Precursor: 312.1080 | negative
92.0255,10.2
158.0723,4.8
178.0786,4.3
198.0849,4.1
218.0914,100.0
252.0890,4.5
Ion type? [M-H]-
Which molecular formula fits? C13H14F3N5O
What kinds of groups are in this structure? amide; piperidine; imidazole; pyrazole; trifluoromethyl
Compound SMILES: O=C(c1cc[nH]n1)N1CCCC(c2ncc(C(F)(F)F)[nH]2)C1
MS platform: Bruker timsTOF Pro 2
Energy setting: 40 eV
CCS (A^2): 164.5
